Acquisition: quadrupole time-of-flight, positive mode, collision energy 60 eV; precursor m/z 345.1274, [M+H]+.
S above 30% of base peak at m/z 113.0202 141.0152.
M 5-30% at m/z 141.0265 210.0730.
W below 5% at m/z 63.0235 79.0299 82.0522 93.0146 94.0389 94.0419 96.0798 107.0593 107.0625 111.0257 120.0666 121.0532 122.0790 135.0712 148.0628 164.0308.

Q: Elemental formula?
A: C16H14F2N6O
Q: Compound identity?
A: 1-(3,4-difluorobenzoyl)-4-{[1,2,4]triazolo[4,3-b]pyridazin-6-yl}piperazine
Q: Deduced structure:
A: O=C(c1ccc(F)c(F)c1)N1CCN(c2ccc3nncn3n2)CC1
